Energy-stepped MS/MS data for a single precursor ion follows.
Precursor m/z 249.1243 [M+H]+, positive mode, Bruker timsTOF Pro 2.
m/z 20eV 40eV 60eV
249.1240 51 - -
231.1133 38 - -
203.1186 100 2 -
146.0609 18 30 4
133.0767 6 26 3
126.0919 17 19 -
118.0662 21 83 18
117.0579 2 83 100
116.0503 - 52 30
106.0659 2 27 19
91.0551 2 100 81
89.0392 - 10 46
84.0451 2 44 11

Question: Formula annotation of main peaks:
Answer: 231.1133 C13H15N2O2+, 203.1186 C12H15N2O+, 146.0609 C9H8NO+, 133.0767 C8H9N2+, 126.0919 C7H12NO+, 106.0659 C7H8N+, 84.0451 C4H6NO+
Question: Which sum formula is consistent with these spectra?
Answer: C13H16N2O3
Question: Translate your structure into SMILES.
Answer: CC(C)N(C(=O)c1ccnc(C(=O)O)c1)C1CC1
Question: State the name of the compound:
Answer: 4-[cyclopropyl(propan-2-yl)carbamoyl]pyridine-2-carboxylic acid
